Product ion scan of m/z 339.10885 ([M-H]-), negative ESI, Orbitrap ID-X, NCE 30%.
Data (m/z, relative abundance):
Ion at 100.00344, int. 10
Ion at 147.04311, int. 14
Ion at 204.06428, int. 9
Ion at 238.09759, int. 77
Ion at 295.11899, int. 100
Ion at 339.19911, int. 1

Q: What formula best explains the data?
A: C17H16N4O4
Q: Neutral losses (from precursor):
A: CO2 (carbon dioxide) to 295.11899
Q: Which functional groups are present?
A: carboxylic acid; amide; benzene ring; pyridine
Q: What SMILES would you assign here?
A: O=C(O)CNC(=O)c1c(=O)cc(CCc2ccccc2)n2[nH]cnc12
Q: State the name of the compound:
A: Enarodustat
